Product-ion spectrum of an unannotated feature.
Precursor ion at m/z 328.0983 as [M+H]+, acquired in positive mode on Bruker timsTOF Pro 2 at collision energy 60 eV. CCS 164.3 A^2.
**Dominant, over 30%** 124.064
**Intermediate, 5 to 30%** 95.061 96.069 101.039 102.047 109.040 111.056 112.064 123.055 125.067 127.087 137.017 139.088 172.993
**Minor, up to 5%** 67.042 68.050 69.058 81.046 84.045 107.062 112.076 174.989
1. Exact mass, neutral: 327.0905
2. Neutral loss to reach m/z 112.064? C10H12Cl2N
3. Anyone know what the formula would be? C15H19Cl2N3O
4. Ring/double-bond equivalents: 7
5. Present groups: methoxy; secondary amine; benzene ring; pyrazole; aryl chloride
6. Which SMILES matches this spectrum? COc1c(CNC(C)c2ccc(Cl)c(Cl)c2)c(C)nn1C
